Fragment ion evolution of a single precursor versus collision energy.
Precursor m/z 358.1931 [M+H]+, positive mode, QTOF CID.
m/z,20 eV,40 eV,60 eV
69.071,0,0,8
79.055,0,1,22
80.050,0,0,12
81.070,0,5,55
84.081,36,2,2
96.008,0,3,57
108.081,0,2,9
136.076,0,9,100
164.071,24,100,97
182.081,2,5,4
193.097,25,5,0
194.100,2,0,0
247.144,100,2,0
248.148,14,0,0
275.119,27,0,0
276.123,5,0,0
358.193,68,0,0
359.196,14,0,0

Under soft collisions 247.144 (C14H19N2O2+) leads; under hard collisions 136.076 (C8H10NO+) leads.
FRAGMENTS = 247.144 C14H19N2O2+; 193.097 C10H13N2O2+; 164.071 C9H10NO2+; 136.076 C8H10NO+; 96.008 C4H2NO2+; 84.081 C5H10N+; 80.050 C5H6N+
FORMULA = C20H24FN3O2
SMILES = O=C(c1coc(C2CCCC2)n1)N1CCC(Nc2ccc(F)cc2)CC1
